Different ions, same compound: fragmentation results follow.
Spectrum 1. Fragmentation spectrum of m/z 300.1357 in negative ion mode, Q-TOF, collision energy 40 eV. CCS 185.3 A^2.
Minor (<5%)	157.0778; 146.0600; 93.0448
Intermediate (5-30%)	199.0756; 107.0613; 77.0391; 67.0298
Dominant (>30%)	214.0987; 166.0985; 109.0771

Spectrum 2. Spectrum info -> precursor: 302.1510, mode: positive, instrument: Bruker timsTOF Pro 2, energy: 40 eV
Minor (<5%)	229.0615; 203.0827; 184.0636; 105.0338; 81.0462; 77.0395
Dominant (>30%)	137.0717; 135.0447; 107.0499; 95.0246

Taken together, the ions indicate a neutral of 301.1430 from 300.1357 as [M-H]-; 301.1437 from 302.1510 as [M+H]+.
{"formula": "C16H19N3O3", "fragments": "from the [M-H]- precursor, 214.0987 C12H12N3O-; 166.0985 C8H12N3O-; 109.0771 C6H9N2-; 107.0613 C6H7N2-; 67.0298 C3H3N2-", "smiles": "CC(C)n1ccc(C(=O)N(C)Cc2ccc(C(=O)O)cc2)n1"}
